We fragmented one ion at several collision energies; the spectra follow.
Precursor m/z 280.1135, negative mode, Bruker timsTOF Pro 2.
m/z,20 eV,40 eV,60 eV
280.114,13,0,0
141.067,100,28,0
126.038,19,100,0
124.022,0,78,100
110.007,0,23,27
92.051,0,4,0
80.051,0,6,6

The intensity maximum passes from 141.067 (C6H9N2O2-) at low energy to 124.022 (C6H6NS-) at high energy.
Adduct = [M-H]-
Fragments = 141.067 C6H9N2O2-; 126.038 C6H8NS-; 124.022 C6H6NS-; 110.007 C5H4NS-
Formula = C13H19N3O2S
Smiles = CCc1cnc(CCNC(=O)C2CCC(=O)N2C)s1
